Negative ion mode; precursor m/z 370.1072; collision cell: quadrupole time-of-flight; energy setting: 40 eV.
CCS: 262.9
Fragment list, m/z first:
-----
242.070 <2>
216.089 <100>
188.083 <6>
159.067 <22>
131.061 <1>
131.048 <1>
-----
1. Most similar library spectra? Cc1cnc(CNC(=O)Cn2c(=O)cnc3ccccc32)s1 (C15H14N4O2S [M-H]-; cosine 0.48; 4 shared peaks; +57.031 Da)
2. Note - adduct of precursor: [M+Cl]-
3. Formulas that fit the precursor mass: C15H21ClF3N3 (+0.6 ppm), C18H17N5O2 (-1.3 ppm), C13H25F4NS2 (+4.0 ppm), C14H26Cl2F3N (-4.9 ppm), C8H24ClFN7O2P (-7.1 ppm); 45 CHNOPSFCl formulas within 10 ppm
4. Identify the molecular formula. C18H17N5O2
5. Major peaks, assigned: 216.089 C10H10N5O-, 159.067 C8H7N4-
6. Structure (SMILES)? O=C(Cc1ccccc1)NCC(=O)Nc1ccc(-c2nnc[nH]2)cc1
